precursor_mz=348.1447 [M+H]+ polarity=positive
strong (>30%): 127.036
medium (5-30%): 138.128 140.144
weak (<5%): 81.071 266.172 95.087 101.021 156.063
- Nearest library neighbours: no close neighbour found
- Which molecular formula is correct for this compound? C16H23F2NO3S
- Peak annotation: 140.144 C9H18N+, 138.128 C9H16N+, 127.036 C7H5F2+, 81.071 C6H9+
- Deduced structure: O=S(=O)(Cc1c(F)cccc1F)NCC1(CCO)CCCCC1
- MS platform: Bruker timsTOF Pro 2
- CE: 40 eV
- Collision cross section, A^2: 173.2
